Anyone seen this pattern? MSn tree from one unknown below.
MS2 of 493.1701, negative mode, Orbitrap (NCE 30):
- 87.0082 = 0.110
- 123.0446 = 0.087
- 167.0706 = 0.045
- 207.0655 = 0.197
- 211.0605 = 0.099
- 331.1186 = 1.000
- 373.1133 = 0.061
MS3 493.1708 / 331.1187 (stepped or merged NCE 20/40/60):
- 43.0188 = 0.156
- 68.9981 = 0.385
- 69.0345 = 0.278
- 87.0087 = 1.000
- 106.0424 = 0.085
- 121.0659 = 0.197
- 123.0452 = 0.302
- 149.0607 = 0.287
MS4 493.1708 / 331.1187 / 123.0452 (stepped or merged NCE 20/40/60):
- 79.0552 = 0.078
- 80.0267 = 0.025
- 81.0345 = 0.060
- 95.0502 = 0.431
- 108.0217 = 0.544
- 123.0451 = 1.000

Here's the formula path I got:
C24H29O11-, minus C6H10O5 gives C18H19O6-, minus C11H12O4 gives C7H7O2-
What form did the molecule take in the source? [M-H]-. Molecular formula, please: C24H30O11. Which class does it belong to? Lipids and lipid-like molecules > Prenol lipids. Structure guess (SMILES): CC1C(=O)CC2C(C(=O)OCCc3ccc(O)cc3)=COC(OC3OC(CO)C(O)C(O)C3O)C12. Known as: Syringopicroside. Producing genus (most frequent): Syringa.
